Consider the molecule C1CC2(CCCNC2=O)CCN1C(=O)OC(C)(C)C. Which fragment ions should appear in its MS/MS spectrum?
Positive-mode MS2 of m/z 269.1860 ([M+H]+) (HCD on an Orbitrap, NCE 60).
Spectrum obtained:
Intense at m/z 152.107 [C9H14NO+], 195.113 [C10H15N2O2+].
Moderate at m/z 139.087 [C7H11N2O+], 96.081 [C6H10N+], 67.054 [C5H7+], 124.076 [C7H10NO+], 124.112 [C8H14N+], 81.070 [C6H9+].
Faint at m/z 70.065 [C4H8N+], 109.101 [C8H13+], 84.081 [C5H10N+], 109.065 [C7H9O+], 57.070 [C4H9+], 167.118 [C9H15N2O+], 79.054 [C6H7+].
